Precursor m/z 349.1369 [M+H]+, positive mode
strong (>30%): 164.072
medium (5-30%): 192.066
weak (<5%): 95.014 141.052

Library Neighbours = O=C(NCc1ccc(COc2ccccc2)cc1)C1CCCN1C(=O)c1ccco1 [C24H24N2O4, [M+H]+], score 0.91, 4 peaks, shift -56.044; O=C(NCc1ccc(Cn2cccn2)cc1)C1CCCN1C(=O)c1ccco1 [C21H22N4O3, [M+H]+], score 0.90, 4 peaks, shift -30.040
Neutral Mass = 348.1285
Formula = C18H18F2N2O3
Groups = amide; benzene ring; pyrrolidine; furan; aryl fluoride
Smiles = CC(NC(=O)C1CCCN1C(=O)c1ccco1)c1ccc(F)c(F)c1
Instrument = Bruker timsTOF Pro 2
Collision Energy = 20 eV
Ccs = 183.2
